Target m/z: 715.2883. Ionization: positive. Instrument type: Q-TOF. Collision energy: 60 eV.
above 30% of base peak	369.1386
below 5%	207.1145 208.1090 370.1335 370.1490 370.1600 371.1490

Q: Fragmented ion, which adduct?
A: [2M+Na]+
Q: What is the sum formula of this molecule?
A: C16H21F3N2O3
Q: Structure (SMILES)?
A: COC1CC(C(=O)NCCOc2ccccc2C(F)(F)F)N(C)C1
Q: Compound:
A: (2S,4S)-4-methoxy-1-methyl-N-{2-[2-(trifluoromethyl)phenoxy]ethyl}pyrrolidine-2-carboxamide
